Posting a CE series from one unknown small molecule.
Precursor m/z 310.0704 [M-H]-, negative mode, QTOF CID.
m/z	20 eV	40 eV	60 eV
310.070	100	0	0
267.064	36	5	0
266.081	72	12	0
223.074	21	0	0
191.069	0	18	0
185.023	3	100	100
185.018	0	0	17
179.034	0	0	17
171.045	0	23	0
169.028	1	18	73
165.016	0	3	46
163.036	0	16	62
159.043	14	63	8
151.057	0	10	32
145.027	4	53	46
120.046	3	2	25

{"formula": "C15H12F3NO3", "smiles": "O=C(O)C1CC1C(=O)NCC#Cc1ccc(C(F)(F)F)cc1", "name": "2-({3-[4-(trifluoromethyl)phenyl]prop-2-yn-1-yl}carbamoyl)cyclopropane-1-carboxylic acid"}
